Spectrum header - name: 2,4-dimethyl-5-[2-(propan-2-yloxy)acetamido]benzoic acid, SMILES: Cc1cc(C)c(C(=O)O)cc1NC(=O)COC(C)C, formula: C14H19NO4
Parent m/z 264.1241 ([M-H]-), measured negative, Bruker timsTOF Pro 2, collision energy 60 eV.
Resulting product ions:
* 158.061:72
* 145.054:106
* 130.067:169
* 121.064:60
* 120.081:564
* 116.071:71
* 115.041:23
* 74.025:999
